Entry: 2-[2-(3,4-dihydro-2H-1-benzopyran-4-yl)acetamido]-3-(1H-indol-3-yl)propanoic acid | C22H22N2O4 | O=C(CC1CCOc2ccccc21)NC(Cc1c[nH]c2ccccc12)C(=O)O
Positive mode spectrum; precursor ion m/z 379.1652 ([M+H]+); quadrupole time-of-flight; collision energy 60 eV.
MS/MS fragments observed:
BEGIN PEAKS
[105.0704, 100]
[133.0655, 91]
[146.0605, 69]
[118.0658, 67]
[132.0813, 41]
[130.0659, 31]
[144.0814, 30]
[159.0921, 28]
[142.0658, 28]
[115.0546, 21]
[131.0499, 20]
END PEAKS
